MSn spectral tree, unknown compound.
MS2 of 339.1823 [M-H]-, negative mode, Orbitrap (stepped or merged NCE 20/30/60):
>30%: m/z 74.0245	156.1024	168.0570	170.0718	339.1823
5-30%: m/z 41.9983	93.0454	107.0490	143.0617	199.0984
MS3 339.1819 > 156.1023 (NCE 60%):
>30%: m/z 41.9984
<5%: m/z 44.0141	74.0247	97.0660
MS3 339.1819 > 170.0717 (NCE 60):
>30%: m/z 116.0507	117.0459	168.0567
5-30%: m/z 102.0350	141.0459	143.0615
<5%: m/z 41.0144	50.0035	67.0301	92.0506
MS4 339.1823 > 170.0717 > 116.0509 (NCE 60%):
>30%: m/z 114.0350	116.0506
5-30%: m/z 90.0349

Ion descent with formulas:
C19H23N4O2- -(C11H9N3)-> C8H14NO2-
C19H23N4O2- -(C9H15NO2)-> C10H8N3- -(C2H2N2)-> C8H6N-
Assigned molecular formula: C19H24N4O2. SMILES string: n1c[nH]c2c1C(c1cccnc1)N(C(=O)COC1CCCCC1)CC2.
